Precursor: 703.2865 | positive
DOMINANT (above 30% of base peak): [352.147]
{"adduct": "[2M+H]+", "formula": "C17H19F2N3O3", "instrument": "Bruker timsTOF Pro 2", "collision_energy": "20 eV", "ccs": "247.9"}
